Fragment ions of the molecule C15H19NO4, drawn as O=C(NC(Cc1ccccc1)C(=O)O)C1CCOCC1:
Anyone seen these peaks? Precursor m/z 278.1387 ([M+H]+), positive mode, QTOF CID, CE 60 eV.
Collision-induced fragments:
strong (>30%): 120.081 103.055 77.038
medium (5-30%): 91.052 79.053 67.055
